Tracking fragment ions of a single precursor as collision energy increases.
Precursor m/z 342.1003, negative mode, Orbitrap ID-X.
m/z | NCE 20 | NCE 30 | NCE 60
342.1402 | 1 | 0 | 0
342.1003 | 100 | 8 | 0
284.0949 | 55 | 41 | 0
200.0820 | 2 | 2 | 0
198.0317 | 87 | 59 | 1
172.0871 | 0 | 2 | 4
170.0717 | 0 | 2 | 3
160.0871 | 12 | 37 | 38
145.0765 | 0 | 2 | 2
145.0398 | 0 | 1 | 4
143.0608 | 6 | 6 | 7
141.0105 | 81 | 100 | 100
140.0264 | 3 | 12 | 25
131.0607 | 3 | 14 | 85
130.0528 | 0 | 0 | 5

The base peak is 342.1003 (C18H17ClN3O2-) when the collision energy is low and 141.0105 (C7H6ClO-) when it is high.
adduct	[M-H]-
fragments	284.0949 C16H15ClN3-, 160.0871 C9H10N3-, 141.0105 C7H6ClO-, 140.0264 C7H7ClN-, 131.0607 C8H7N2-
formula	C18H18ClN3O2
smiles	Cc1cc(Cl)ccc1OCC(=O)NCCc1nc2ccccc2[nH]1
